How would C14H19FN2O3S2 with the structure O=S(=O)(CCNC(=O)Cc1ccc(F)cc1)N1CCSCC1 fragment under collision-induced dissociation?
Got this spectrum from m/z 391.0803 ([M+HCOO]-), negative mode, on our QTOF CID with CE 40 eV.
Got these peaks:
63.964  0.030
64.971  0.107
120.012  0.096
149.040  0.569
166.000  1.000
285.071  0.126
